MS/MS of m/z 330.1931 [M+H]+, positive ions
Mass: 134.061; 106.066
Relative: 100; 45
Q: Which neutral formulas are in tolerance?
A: C12H26F3N5S (-0.8 ppm), C17H23N5O2 (+2.0 ppm), C12H24ClN9 (+4.6 ppm); 26 CHNOPSFCl formulas within 10 ppm
Q: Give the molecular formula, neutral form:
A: C17H23N5O2
Q: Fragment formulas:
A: 134.061 C8H8NO+; 106.066 C7H8N+
Q: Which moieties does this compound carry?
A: amide, pyridine, piperidine
Q: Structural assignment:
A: CCn1c(C2CCN(C(=O)CCc3ccccn3)CC2)n[nH]c1=O
Q: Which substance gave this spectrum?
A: 4-ethyl-3-{1-[3-(pyridin-2-yl)propanoyl]piperidin-4-yl}-4,5-dihydro-1H-1,2,4-triazol-5-one
Q: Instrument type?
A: Bruker timsTOF Pro 2
Q: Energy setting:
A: 40 eV
Q: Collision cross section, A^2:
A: 182.2
